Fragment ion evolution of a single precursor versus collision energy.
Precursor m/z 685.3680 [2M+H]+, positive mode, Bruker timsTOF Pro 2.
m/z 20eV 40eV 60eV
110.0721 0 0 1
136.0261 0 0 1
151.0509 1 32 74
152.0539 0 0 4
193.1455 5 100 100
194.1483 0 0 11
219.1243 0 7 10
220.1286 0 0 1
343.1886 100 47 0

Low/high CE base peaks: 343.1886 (C17H23N6O2+) / 193.1455 (C10H17N4+).
Provide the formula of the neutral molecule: C17H22N6O2
Structure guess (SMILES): COc1ccc(NC(=O)N2CCC(c3nnc4n3CCC4)CC2)cn1
